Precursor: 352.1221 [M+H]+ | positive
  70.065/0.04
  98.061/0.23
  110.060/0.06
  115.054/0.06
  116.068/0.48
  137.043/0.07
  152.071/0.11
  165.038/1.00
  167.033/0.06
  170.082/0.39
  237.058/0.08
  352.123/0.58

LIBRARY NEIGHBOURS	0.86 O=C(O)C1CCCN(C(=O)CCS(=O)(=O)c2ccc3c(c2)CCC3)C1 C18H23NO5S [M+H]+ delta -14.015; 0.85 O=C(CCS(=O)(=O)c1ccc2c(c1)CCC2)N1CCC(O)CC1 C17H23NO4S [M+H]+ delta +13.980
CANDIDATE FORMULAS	C11H20F3NO8 (+2.1 ppm), C17H21NO5S (+2.2 ppm), C10H19ClFN9S (-2.4 ppm), C14H25NO5S2 (-7.4 ppm), C10H13F4N9O (-8.8 ppm); 79 CHNOPSFCl formulas within 10 ppm
FORMULA	C17H21NO5S
FRAGMENTS	170.082 C8H12NO3+, 165.038 C9H9OS+, 98.061 C5H8NO+
SMILES	O=C(O)C1CCN(C(=O)CCS(=O)(=O)c2ccc3c(c2)CCC3)C1
INSTRUMENT	Bruker timsTOF Pro 2
COLLISION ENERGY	20/40/60 eV combined
CCS	185.8
